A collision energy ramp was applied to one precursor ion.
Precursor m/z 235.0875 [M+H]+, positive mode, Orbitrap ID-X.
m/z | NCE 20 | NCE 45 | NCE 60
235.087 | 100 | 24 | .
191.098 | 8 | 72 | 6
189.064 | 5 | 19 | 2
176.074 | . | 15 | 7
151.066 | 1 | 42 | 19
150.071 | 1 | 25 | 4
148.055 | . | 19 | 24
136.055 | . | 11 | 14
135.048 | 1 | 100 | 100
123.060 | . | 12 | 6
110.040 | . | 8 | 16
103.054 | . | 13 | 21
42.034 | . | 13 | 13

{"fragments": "191.098 C11H12FN2+, 176.074 C10H9FN2+", "formula": "C12H11FN2O2", "smiles": "Cc1nn(-c2ccc(F)cc2)c(C)c1C(=O)O"}
